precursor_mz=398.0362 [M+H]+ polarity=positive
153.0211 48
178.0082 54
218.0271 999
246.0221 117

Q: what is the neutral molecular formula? C19H12ClN3O3S. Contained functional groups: benzene ring, thiazole, aryl chloride. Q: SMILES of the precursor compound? Clc1ccccc1-c1noc(Cc2nc(-c3ccc4c(c3)OCO4)cs2)n1. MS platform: Orbitrap ID-X. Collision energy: NCE 30.
